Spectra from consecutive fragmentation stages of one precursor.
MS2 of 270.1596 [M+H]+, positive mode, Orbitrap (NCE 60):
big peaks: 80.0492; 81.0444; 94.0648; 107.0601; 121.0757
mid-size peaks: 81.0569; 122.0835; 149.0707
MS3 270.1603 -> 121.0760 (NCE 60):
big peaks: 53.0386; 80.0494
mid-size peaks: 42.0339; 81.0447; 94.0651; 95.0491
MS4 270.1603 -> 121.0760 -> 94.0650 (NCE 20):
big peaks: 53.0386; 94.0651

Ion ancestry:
C16H20N3O+ -(C9H11NO)-> C7H9N2+ -(CHN)-> C6H8N+
{"formula": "C16H19N3O", "smiles": "Cc1ccc(NC(=O)C2CC2c2cncn2C)cc1C"}
